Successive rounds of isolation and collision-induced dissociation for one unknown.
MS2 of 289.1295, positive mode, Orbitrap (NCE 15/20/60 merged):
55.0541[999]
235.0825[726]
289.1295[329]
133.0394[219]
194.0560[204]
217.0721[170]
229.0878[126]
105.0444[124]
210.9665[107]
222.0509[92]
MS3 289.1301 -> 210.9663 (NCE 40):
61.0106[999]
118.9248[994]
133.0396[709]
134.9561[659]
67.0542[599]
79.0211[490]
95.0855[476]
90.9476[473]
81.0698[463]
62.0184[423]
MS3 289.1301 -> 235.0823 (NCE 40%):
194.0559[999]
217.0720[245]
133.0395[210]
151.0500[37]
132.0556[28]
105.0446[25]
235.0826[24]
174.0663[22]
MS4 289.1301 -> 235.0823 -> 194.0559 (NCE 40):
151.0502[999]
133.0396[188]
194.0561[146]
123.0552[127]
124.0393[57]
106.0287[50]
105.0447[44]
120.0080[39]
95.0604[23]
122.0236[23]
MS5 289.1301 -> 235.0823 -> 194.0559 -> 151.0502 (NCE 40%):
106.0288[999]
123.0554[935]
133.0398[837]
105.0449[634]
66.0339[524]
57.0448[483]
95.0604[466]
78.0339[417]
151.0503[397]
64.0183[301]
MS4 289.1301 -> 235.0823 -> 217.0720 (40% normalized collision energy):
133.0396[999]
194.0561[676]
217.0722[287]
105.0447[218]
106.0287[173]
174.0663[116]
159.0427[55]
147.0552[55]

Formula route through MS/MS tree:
C14H17N4O3+ -(C4H6)-> C10H11N4O3+ -(C2H3N)-> C8H8N3O3+ -(CHNO)-> C7H7N2O2+
C14H17N4O3+ -(C4H6)-> C10H11N4O3+ -(H2O)-> C10H9N4O2+
So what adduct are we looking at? [M+H]+
From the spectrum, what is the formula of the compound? C14H16N4O3
Give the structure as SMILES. CN(CC1CC1)C(=O)c1ccc2c(=O)[nH]c(=O)n(C)c2n1
